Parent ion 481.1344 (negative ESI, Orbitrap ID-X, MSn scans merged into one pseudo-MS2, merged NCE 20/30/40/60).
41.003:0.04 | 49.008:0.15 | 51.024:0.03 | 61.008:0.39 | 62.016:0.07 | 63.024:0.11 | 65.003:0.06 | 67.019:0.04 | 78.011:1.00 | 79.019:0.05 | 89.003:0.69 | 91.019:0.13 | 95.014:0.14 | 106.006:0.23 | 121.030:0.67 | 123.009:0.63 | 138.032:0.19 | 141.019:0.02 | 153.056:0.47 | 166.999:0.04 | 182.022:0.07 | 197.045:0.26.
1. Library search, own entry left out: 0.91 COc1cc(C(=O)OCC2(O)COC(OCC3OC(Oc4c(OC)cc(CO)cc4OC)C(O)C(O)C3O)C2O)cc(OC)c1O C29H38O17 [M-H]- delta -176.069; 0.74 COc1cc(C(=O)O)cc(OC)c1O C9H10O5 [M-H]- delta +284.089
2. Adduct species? [M-H]-
3. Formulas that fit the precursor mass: C22H31ClF3O2PS (-1.3 ppm), C16H28Cl2F4N6S (+1.5 ppm), C22H26O12 (-1.6 ppm), C28H15FN8 (+2.7 ppm), C18H27N8O2PS2 (-4.0 ppm); 199 CHNOPSFCl formulas within 5 ppm
4. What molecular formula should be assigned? C22H26O12
5. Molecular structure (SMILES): COc1cc(C(=O)OCc2ccc(OC3OC(CO)C(O)C(O)C3O)c(O)c2)cc(OC)c1O
